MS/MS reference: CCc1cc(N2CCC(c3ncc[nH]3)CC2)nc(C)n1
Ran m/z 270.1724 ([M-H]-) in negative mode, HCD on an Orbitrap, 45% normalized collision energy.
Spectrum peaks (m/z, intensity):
Ion m/z	I(rel)	Annotation
121.0765	100.0	C7H9N2-
136.0873	85.4	C7H10N3-
133.0765	6.2	C8H9N2-
106.0531	5.3	C6H6N2-
270.1704	2.2	C15H20N5-
